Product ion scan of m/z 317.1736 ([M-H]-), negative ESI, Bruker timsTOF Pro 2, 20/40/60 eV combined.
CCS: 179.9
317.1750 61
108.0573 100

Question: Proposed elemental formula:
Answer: C15H22N6O2
Question: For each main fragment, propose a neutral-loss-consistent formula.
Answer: 108.0573 C5H6N3-
Question: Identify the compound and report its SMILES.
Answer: Cc1nccc(NCC2CC(c3nn(C)c(=O)n3C)CC2O)n1
